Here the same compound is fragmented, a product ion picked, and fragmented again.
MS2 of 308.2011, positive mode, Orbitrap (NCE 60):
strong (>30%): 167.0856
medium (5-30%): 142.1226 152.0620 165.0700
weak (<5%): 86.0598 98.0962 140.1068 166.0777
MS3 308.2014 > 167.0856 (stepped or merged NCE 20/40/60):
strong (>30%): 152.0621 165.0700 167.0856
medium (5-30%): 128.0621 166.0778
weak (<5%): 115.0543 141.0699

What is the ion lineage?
C21H26NO+ -(C8H15NO)-> C13H11+
Question: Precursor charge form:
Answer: [M+H]+
Question: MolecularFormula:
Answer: C21H25NO
Question: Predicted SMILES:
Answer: CN1C2CCC1CC(OC(c1ccccc1)c1ccccc1)C2
Question: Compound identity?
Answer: benztropine
